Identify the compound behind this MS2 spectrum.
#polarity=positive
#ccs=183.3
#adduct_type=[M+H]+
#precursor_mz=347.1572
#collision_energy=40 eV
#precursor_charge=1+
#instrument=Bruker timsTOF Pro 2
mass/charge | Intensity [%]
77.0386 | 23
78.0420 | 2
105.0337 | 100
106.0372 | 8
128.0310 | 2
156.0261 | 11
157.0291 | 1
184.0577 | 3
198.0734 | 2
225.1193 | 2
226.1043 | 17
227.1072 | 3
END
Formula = C19H20F2N2O2
Groups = amide; benzene ring; aryl fluoride
Smiles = CCN(C(=O)CCCNC(=O)c1ccccc1)c1ccc(F)c(F)c1
